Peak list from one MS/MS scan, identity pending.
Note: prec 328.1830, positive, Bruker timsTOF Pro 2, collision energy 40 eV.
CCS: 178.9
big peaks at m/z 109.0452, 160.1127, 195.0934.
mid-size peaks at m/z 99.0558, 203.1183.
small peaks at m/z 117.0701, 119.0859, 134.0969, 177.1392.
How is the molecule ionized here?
[M+H]+
Proposed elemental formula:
C19H22FN3O
Annotation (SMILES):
O=C(NCCN1CCc2ccccc2C1)NCc1ccccc1F
Identify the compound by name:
3-[(2-fluorophenyl)methyl]-1-[2-(1,2,3,4-tetrahydroisoquinolin-2-yl)ethyl]urea
